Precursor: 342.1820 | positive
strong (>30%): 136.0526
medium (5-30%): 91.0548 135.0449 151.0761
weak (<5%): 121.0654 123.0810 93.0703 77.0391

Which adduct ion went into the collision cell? [M+H]+. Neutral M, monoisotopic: 341.1739. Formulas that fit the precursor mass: C12H29ClN5O2P (0.0 ppm), C19H23N3O3 (+2.3 ppm), C14H21F2N7O (-8.3 ppm); 41 CHNOPSFCl formulas within 10 ppm. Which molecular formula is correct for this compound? C19H23N3O3. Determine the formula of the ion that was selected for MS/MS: C19H24N3O3+. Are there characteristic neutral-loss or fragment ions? 91.0548 = benzyl/tropylium. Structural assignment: COc1cccc(Cn2nccc2NC(=O)CC2C=CCC2)c1OC. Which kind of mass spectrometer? Bruker timsTOF Pro 2. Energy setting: 40 eV. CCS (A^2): 184.7.
